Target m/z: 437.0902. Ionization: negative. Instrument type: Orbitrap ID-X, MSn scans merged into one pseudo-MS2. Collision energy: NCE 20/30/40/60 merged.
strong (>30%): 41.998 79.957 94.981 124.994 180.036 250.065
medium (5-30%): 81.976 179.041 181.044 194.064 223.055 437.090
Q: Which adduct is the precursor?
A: [M-H]-
Q: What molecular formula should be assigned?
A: C19H17F3N4O3S
Q: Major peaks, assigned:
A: 250.065 C11H12N3O2S-, 180.036 C8H8N2OS-, 41.998 CNO-
Q: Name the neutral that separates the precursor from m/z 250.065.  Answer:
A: C8H4F3NO
Q: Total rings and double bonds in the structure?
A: 12
Q: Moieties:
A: amide; lactam; thioether; benzene ring; trifluoromethyl
Q: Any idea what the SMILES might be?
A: O=C(Cn1ncc2c(c1=O)N(CC1CC1)C(=O)CS2)Nc1ccccc1C(F)(F)F
